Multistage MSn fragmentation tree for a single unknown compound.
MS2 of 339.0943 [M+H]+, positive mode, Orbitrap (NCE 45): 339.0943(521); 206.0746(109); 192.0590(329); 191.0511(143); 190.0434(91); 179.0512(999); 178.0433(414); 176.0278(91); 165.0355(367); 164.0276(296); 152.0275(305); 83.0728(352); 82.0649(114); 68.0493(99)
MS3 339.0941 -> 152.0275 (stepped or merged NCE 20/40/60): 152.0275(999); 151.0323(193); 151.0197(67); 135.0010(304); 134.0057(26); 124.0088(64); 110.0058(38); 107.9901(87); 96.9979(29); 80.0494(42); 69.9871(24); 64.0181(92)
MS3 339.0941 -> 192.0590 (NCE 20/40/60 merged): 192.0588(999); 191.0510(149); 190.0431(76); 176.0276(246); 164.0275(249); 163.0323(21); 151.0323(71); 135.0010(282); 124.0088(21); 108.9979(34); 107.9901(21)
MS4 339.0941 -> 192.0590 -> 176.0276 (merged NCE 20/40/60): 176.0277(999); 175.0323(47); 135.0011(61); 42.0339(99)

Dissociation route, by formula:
C14H19N4O2S2+ -(C8H13NO2S)-> C6H6N3S+
C14H19N4O2S2+ -(C5H9NO2S)-> C9H10N3S+ -(CH4)-> C8H6N3S+
Q: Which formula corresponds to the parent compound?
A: C14H18N4O2S2
Q: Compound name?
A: 1-(cyclopropanesulfonyl)-4-{thieno[2,3-d]pyrimidin-4-yl}-1,4-diazepane
Q: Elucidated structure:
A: O=S(=O)(C1CC1)N1CCCN(c2ncnc3sccc23)CC1
